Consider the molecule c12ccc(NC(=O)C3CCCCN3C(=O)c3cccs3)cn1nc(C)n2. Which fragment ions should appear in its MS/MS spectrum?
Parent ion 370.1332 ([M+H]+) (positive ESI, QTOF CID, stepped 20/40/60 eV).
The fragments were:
{370.135, 100}; {259.066, 61}; {222.059, 18}; {194.065, 7}; {175.062, 19}; {150.067, 3}; {149.083, 34}; {110.991, 31}; {108.056, 4}; {84.081, 2}
CCS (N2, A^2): 191.1
